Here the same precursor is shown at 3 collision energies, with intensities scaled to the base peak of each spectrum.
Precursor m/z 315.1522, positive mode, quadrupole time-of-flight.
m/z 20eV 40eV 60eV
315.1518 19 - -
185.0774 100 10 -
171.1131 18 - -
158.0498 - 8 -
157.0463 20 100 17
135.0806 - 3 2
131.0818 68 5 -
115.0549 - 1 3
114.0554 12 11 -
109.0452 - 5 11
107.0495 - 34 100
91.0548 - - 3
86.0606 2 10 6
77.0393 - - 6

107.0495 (C7H7O+) becomes the base peak at high energy, while 185.0774 (C10H11F2O+) holds that role at low energy.
- What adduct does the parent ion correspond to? [M+H]+
- Exercise: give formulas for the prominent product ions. 185.0774 C10H11F2O+, 171.1131 C8H15N2O2+, 157.0463 C8H7F2O+, 131.0818 C5H11N2O2+, 114.0554 C5H8NO2+, 109.0452 C7H6F+, 107.0495 C7H7O+, 86.0606 C4H8NO+
- Candidate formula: C15H20F2N2O3
- Resolved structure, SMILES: CCC(NC(=O)N1CCCCO1)c1ccc(OC(F)F)cc1
